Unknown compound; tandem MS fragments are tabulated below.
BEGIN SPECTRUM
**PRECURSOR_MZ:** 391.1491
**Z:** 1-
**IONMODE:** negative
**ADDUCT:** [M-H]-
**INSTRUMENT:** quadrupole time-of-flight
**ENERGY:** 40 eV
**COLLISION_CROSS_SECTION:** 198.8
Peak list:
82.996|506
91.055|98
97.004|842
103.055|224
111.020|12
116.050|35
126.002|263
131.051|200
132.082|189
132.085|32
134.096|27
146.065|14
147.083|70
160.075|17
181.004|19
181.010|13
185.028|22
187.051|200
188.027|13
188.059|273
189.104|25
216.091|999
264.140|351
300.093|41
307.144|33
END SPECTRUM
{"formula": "C23H24N2O2S", "smiles": "Cc1cccc(C(C)NC(=O)C(Cc2ccccc2)NC(=O)c2cccs2)c1", "name": "N-[(1S)-1-(3-methylphenyl)ethyl]-3-phenyl-2-[(thiophen-2-yl)formamido]propanamide"}
